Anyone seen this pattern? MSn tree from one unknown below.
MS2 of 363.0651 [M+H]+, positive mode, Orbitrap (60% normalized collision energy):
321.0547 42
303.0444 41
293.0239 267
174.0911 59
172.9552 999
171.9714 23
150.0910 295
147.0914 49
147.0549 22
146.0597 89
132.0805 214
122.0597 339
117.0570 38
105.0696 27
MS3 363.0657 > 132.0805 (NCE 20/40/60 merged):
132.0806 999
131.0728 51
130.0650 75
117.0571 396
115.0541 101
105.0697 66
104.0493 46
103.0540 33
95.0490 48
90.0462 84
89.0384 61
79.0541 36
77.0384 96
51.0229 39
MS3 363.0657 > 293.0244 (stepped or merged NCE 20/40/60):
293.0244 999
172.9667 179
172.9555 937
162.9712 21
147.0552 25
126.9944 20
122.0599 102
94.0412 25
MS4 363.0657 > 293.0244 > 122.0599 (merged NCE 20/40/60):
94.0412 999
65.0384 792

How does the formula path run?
C18H17Cl2N2O2+ -(C9H7Cl2NO2)-> C9H10N+
C18H17Cl2N2O2+ -(C4H6O)-> C14H11Cl2N2O+
- Chemical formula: C18H16Cl2N2O2
- Best-matching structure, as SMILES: CC(=O)N1CCCc2ccc(NC(=O)c3ccc(Cl)cc3Cl)cc21
